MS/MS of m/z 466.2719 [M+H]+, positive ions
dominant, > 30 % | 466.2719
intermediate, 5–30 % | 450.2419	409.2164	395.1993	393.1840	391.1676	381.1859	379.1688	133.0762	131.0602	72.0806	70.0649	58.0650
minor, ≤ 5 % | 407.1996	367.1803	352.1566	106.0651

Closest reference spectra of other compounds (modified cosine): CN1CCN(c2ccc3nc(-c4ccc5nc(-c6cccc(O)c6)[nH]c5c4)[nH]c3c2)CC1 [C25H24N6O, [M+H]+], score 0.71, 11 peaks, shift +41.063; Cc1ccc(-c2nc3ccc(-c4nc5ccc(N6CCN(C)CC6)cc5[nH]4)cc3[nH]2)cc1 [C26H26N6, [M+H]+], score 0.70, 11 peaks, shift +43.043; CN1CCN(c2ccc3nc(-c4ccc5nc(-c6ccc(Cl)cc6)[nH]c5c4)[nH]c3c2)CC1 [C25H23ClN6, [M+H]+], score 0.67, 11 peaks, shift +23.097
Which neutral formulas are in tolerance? C21H37F2N3O6 (-0.9 ppm), C18H40N7O3PS (-1.0 ppm), C28H31N7 (+1.1 ppm), C24H36FN3O5 (+1.6 ppm), C20H40F4NO4P (+3.3 ppm); 50 CHNOPSFCl formulas within 5 ppm
Molecular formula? C28H31N7
Which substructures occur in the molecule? tertiary amine; aniline nitrogen; benzene ring; piperazine; imidazole
Give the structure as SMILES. c1cc2nc(-c3ccc(N(C)C)cc3C)[nH]c2cc1-c1nc2ccc(N3CCN(C)CC3)cc2[nH]1
Annotated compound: Methylproamine
Instrument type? Orbitrap ID-X
Collision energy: stepped or merged NCE 20/60/75
